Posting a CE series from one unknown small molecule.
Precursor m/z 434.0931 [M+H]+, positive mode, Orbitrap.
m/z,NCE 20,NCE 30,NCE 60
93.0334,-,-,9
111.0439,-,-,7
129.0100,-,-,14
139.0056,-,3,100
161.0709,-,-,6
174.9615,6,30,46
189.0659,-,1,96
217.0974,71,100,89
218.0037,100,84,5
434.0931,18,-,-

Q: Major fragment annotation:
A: 218.0037 C8H9ClNO2S+; 217.0974 C12H13N2O2+; 189.0659 C10H9N2O2+; 174.9615 C6H4ClO2S+
Q: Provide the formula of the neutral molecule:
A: C20H20ClN3O4S
Q: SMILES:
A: c1(S(=O)(=O)NCCOc2ccc(-c3ccc(OCC)cc3)nn2)ccccc1Cl
